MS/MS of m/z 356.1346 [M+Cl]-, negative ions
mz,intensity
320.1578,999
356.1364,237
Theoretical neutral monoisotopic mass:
321.1653
Which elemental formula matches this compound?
C17H21F2N3O
Deduce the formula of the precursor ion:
C17H21ClF2N3O-
Fragmentation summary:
320.1578 C17H20F2N3O-
Losses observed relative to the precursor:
ClH (hydrogen chloride) to 320.1578
Structure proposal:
CCC(C)c1ccc(NC(=O)Cn2nc(C(F)F)cc2C)cc1
Which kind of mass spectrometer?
Orbitrap ID-X
Energy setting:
NCE 15
